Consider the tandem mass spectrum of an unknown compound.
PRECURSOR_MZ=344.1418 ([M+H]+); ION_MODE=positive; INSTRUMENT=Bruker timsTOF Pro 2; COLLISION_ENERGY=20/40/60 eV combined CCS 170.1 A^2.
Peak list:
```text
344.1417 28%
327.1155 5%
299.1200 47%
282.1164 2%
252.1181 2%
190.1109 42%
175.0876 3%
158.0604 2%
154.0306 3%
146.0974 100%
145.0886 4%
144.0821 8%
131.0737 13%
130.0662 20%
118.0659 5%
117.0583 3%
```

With [M+H]+ as the ion type, we get M = 344.1418 - 1.0073 = 343.1345.
Formula: C18H18FN3O3, +3.8 ppm, RDBE 11 (one of 59 candidates at 10 ppm).
Assigned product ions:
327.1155 C18H16FN2O3+, loss of ammonia (H3N)
299.1200 C17H16FN2O2+, loss of formamide (or NH3 + CO) (CH3NO)
145.0886 C10H11N+, loss of C8H8FN2O3
Proposed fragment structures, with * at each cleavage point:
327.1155 *C(=O)C1CC(C)N(Cc2c(F)cccc2[N+](=O)[O-])c2ccccc21
299.1200 *C1CC(C)N(Cc2c(F)cccc2[N+](=O)[O-])c2ccccc21
145.0886 *C1CC(C)N(*)c2ccccc21
All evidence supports C18H18FN3O3 with the connectivity CC1CC(C(N)=O)c2ccccc2N1Cc1c(F)cccc1[N+](=O)[O-].
